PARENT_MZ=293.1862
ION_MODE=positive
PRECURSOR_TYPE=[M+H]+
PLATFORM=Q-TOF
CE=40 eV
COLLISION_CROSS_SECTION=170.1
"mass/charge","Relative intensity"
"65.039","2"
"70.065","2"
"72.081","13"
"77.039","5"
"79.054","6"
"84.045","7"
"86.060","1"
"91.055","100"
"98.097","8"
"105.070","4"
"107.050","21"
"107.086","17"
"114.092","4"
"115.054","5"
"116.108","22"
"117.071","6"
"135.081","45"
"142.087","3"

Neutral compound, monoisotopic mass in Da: 292.1787
Formula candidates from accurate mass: C16H24N2O3 (+0.8 ppm), C11H25ClN6O (+3.7 ppm), C9H21FN8O2 (+6.1 ppm), C16H27ClF2 (+6.8 ppm); 14 CHNOPSFCl formulas within 10 ppm
Neutral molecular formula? C16H24N2O3
What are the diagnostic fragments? 91.055 = benzyl/tropylium; 77.039 = phenyl
Best-matching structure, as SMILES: CCOc1ccccc1CNC(=O)N1CCCOC(C)C1
